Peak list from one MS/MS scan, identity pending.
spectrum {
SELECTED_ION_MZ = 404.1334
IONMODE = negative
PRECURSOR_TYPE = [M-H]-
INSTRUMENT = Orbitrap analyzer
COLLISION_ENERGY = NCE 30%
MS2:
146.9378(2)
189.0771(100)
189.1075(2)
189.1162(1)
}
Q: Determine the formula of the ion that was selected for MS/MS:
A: C19H17F3N5O2-
Q: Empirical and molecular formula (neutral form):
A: C19H18F3N5O2
Q: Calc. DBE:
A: 12
Q: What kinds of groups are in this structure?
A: amide; benzene ring; pyrazole; trifluoromethyl
Q: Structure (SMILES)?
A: Cc1cc(C)n(-c2ccc(=O)n(CCNC(=O)c3cccc(C(F)(F)F)c3)n2)n1
